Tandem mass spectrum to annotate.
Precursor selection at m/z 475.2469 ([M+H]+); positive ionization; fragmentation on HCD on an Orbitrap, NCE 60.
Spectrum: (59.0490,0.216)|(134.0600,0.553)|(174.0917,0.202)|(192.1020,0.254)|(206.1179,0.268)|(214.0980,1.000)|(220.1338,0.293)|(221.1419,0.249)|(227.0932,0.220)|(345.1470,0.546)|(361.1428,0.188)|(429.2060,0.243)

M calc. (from [M+H]+): 475.2469 - 1.0073 = 474.2396 Da
Candidates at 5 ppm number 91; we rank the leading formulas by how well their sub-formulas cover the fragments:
C24H35N4O4P +0.1 ppm, 100%
C25H35ClN4O3 -0.3 ppm, 100%
C26H30N6O3 +3.6 ppm, 100%
Equal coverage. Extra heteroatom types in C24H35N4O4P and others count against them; C26H30N6O3 stands (+3.6 ppm, RDBE 15).
Assigned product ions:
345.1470 C19H17N6O+, loss of C7H14O2
220.1338 C13H18NO2+, loss of C13H13N5O
214.0980 C12H12N3O+, loss of C14H19N3O2
206.1179 C12H16NO2+, loss of C14H15N5O
134.0600 C8H8NO+, loss of C18H23N5O2
Putative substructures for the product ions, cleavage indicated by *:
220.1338 *c1ccc(N2CCC(O)CC2)cc1OCC
206.1179 *COc1cc(N2CCC(O)CC2)ccc1*
What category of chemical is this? Phenylpiperidines
Record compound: XMD8-92 [C26H30N6O3] OC1CCN(c2ccc(Nc3ncc4c(n3)N(C)c3ccccc3C(=O)N4C)c(OCC)c2)CC1
